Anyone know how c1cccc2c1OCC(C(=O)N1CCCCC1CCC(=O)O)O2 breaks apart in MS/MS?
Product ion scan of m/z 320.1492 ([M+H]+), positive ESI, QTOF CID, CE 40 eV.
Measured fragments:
79.055 (2) [C6H7+]
95.086 (3) [C7H11+]
107.050 (8) [C7H7O+]
123.081 (6) [C8H11O+]
135.045 (38) [C8H7O2+]
140.108 (100) [C8H14NO+]
Ion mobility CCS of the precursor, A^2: 169.4
